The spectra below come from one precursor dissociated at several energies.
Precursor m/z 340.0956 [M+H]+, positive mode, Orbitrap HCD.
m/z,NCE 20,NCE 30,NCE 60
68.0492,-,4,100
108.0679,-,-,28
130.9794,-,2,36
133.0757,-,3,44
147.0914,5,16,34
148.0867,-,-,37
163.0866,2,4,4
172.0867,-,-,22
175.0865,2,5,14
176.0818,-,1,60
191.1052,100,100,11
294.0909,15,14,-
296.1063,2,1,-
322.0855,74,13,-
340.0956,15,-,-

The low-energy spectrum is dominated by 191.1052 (C10H13N3O+), the high-energy spectrum by 68.0492 (C4H6N+).
FORMULA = C14H17N3O5S
SMILES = Cn1cc(C(=O)O)c(C2CCCN(S(=O)(=O)c3ccoc3)C2)n1
